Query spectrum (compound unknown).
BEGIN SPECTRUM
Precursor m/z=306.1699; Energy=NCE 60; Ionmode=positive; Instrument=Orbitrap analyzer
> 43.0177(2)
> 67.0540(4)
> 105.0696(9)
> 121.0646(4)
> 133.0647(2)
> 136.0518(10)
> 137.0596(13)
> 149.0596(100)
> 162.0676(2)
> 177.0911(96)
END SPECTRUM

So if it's [M+H]+, the molecule itself is 306.1699 - 1.0073 = 305.1626 Da.
Got 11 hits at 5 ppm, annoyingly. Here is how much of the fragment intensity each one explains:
C17H23NO4 -0.3 ppm, 100%
C10H23N7O2S -2.5 ppm, 57%
C11H24N5O3P +3.1 ppm, 18%
C10H20FN7O3 +4.8 ppm, 58%
Going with C17H23NO4 here - most fragments fit it, -0.3 ppm off, RDBE 7.
Product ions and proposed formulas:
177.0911 C11H13O2+, loss of C6H11NO2
149.0596 C9H9O2+, loss of C8H15NO2
137.0596 C8H9O2+, loss of C9H15NO2
136.0518 C8H8O2+, loss of C9H16NO2
121.0646 C8H9O+, loss of C9H15NO3
105.0696 C8H9+, loss of C9H15NO4
67.0540 C5H7+, loss of C12H17NO4
In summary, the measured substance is CC(C)(C(=O)NC1CCOCC1)c1ccc2c(c1)OCCO2, of composition C17H23NO4.
